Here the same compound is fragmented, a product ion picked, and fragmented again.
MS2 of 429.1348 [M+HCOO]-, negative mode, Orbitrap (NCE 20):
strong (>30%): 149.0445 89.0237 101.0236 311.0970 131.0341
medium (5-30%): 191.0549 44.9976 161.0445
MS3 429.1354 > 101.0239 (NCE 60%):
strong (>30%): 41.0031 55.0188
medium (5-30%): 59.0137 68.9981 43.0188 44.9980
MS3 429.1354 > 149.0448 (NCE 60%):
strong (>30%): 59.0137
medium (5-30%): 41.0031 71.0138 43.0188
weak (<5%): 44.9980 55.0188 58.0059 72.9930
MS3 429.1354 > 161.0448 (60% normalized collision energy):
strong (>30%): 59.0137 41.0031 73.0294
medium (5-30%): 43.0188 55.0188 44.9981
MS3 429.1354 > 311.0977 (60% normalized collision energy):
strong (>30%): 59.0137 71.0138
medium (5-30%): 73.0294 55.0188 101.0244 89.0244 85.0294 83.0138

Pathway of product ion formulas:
C14H25N2O13- -(C10H20N2O10)-> C4H5O3-
C14H25N2O13- -(C9H16N2O8)-> C5H9O5-
C14H25N2O13- -(C8H16N2O8)-> C6H9O5-
C14H25N2O13- -(C3H6N2O3)-> C11H19O10-
1. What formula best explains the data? C13H24N2O11
2. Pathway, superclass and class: Alkaloids / Pseudoalkaloids / Azo and Azoxy alkaloids
3. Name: Macrozamin
4. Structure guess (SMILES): C[N+]([O-])=NCOC1OC(COC2OCC(O)C(O)C2O)C(O)C(O)C1O
5. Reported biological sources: Cycas revoluta, Cycas media
